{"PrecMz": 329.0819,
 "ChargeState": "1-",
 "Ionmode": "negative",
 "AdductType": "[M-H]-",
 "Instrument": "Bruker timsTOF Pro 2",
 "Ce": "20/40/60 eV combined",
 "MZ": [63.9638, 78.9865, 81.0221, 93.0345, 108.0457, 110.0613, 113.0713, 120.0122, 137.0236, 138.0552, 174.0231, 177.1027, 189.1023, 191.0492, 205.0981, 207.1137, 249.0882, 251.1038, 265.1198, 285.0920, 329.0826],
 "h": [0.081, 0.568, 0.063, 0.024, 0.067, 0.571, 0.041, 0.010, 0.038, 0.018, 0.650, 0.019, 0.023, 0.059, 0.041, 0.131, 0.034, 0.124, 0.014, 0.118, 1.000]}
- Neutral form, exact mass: 330.0886
- What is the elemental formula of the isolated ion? C13H17N2O6S-
- Give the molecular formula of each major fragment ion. 285.0920 C12H17N2O4S-; 251.1038 C12H15N2O4-; 207.1137 C11H15N2O2-; 174.0231 C6H8NO3S-; 110.0613 C6H8NO-; 108.0457 C6H6NO-; 78.9865 CH3O2S-; 63.9638 O2S-
- Peak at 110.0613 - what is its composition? C6H8NO-
- What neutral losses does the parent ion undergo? CO2 (carbon dioxide) to 285.0920
- Molecular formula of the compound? C13H18N2O6S
- What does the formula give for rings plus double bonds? 6
- Which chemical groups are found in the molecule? carboxylic acid; amide; sulfonamide; pyrrolidine; furan
- Proposed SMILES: Cc1oc(CNC(=O)C2CCCN2S(C)(=O)=O)cc1C(=O)O
